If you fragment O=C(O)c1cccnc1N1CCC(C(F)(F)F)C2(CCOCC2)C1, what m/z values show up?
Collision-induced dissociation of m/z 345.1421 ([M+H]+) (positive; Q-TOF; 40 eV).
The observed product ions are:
Tall (over 30%): m/z 121.0400, 123.0560, 133.0401, 135.0421, 135.0558, 139.0506, 177.0891, 285.1235, 287.1189, 327.1312, 345.1417
Medium (5 to 30%): m/z 141.0511, 147.0573, 149.0575, 151.0507, 161.0598, 205.0842, 229.0587, 267.1135, 309.1213
Collision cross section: 168.2
